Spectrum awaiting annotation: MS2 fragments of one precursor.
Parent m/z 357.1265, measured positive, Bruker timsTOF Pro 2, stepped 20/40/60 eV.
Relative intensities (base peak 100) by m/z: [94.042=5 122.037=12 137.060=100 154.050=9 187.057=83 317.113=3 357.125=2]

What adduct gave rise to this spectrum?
[M+H]+
Elemental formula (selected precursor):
C16H19F2N2O5+
The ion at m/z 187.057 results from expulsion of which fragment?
C7H10N2O3
Elemental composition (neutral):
C16H18F2N2O5
double_bond_equivalents:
8
What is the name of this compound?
N-{[4-(difluoromethoxy)-3-methoxyphenyl]methyl}-3-(2,5-dioxopyrrolidin-1-yl)propanamide
Resolved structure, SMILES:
COc1cc(CNC(=O)CCN2C(=O)CCC2=O)ccc1OC(F)F
